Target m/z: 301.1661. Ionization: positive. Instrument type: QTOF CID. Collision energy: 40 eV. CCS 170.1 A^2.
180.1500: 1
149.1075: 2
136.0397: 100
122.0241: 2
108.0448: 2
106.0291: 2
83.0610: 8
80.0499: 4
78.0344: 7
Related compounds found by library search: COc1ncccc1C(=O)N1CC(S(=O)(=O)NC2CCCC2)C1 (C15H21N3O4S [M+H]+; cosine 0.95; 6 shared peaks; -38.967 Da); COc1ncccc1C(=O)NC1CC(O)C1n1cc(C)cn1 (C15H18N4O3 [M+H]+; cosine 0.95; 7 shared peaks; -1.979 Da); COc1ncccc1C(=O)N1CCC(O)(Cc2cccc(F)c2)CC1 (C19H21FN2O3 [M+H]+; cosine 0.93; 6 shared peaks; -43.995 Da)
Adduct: [M+H]+
Neutral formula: C16H20N4O2
Major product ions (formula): 136.0397 C7H6NO2+; 83.0610 C4H7N2+; 80.0499 C5H6N+; 78.0344 C5H4N+
Note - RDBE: 9
Write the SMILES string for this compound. COc1ncccc1C(=O)N1CCCCC1c1ccnn1C
